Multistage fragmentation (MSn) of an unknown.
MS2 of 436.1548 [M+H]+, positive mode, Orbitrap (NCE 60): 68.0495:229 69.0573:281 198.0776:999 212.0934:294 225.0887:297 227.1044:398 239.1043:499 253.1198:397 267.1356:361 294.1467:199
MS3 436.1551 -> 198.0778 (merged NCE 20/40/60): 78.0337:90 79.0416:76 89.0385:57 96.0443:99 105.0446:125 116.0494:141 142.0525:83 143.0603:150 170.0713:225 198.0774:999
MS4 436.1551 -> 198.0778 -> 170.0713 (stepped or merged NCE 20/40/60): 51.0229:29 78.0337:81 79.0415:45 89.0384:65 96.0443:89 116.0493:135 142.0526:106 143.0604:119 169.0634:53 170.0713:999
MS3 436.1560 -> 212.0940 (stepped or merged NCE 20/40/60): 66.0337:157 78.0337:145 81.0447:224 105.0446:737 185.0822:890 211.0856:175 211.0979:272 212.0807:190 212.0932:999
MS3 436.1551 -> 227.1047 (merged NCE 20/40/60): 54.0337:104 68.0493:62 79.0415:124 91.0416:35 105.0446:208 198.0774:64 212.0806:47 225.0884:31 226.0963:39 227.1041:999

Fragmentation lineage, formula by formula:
C21H22N7O2S+ -(C11H14N2O2S)-> C10H8N5+ -(N2)-> C10H8N3+
C21H22N7O2S+ -(C10H11NO2S)-> C11H11N6+
{"formula": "C21H21N7O2S", "smiles": "O=S(=O)(c1ccccc1)N1CCCN(c2ccc3nnc(-c4cccnc4)n3n2)CC1"}
